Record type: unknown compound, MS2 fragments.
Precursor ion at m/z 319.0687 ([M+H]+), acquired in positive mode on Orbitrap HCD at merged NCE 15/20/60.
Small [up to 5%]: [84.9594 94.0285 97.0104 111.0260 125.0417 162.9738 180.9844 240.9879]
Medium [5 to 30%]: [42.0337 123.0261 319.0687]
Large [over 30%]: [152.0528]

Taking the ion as [M+H]+, the neutral mass is 319.0687 - 1.0073 = 318.0614 Da.
Only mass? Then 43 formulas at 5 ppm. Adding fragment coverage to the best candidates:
C8H13F3N4O4S +1.5 ppm, 97%
C14H14N4OS2 +1.6 ppm, 97%
C13H16ClFN2O2S +2.9 ppm, 97%
C12H16FN2O3PS +3.4 ppm, 97%
Tie-break: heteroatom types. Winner C14H14N4OS2 (+1.6 ppm, RDBE 10); runner-up C8H13F3N4O4S needs more element kinds.
Sub-formulas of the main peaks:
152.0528 C8H10NS+, loss of C6H5N3OS
125.0417 C7H9S+, loss of C7H6N4OS
123.0261 C7H7S+, loss of C7H8N4OS
42.0337 C2H4N+, loss of C12H11N3OS2
For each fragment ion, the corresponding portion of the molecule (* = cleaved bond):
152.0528 *CN1CCc2sccc2C1
125.0417 *CCc1sccc1C*
123.0261 *CCc1sccc1C*
Result: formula C14H14N4OS2, SMILES Cc1cc(=O)n2nc(CN3CCc4sccc4C3)sc2n1
Some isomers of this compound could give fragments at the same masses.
